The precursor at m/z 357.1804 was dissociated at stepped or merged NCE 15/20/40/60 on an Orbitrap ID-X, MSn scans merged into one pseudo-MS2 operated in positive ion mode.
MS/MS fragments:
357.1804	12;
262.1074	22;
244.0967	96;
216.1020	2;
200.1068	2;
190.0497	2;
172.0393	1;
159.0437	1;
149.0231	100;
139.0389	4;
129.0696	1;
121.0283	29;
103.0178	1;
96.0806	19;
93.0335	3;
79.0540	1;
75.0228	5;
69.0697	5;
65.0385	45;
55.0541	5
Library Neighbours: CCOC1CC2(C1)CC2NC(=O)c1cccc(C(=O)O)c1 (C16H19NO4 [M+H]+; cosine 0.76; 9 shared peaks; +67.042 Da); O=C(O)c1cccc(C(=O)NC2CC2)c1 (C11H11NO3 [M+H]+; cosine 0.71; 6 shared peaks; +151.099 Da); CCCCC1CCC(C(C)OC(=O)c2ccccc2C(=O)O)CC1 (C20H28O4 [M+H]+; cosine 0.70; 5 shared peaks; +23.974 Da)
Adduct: [M+H]+
Neutral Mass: 356.1736
Formula: C20H24N2O4
Class: Benzenoids > Benzene and substituted derivatives > Benzoic acids and derivatives
Groups: amide, imide, benzene ring
Smiles: O=C1CCCCCN1C(=O)c1cccc(C(=O)N2CCCCCC2=O)c1
